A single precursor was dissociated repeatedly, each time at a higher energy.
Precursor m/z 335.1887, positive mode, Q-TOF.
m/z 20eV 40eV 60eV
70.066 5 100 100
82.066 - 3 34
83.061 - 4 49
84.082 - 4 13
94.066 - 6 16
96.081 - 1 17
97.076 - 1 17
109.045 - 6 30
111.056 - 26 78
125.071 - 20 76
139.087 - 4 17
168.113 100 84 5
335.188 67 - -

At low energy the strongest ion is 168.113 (C8H14N3O+), but at high energy 70.066 (C4H8N+) outgrows it.
{"adduct": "[M+H]+", "formula": "C17H23FN4O2", "smiles": "CN(Cc1ccccc1F)C(=O)CN1CCC2C(C1)NC(=O)N2C"}
